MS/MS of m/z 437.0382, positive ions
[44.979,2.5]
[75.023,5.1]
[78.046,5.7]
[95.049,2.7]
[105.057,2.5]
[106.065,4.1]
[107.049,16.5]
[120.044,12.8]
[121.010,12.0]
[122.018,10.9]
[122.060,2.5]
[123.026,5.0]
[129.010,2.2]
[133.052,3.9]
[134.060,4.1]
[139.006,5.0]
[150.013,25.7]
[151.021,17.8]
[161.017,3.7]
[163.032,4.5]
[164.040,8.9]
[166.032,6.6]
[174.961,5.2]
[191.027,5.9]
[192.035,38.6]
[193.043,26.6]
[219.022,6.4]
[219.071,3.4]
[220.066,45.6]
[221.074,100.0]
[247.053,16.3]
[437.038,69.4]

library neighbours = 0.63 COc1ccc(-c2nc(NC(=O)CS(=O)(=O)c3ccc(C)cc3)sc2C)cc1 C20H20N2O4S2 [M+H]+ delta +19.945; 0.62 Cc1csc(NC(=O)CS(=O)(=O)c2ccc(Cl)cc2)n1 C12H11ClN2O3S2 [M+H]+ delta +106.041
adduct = [M+H]+
formula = C19H17ClN2O4S2
rdbe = 12
smiles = CCOc1ccc(-c2csc(NC(=O)CS(=O)(=O)c3ccc(Cl)cc3)n2)cc1
instrument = Orbitrap ID-X, MSn scans merged into one pseudo-MS2
collision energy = NCE 20/40/45/60 merged
